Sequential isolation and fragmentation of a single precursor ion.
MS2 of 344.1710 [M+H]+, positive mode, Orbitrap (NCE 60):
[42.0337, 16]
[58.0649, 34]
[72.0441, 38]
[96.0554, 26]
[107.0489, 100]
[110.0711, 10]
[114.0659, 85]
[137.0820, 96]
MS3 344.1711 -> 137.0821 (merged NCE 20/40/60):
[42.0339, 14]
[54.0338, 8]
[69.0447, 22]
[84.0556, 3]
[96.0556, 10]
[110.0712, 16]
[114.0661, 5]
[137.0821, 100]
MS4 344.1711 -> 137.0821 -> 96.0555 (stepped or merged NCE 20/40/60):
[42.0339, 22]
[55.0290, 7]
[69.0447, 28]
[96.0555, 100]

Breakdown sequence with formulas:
C17H22N5O3+ -(C11H13NO3)-> C6H9N4+ -(C2H3N)-> C4H6N3+
Based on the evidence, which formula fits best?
C17H21N5O3
Enter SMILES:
Cc1nnc2n1CC(C(=O)N(C)C)N(C(=O)Cc1cccc(O)c1)C2
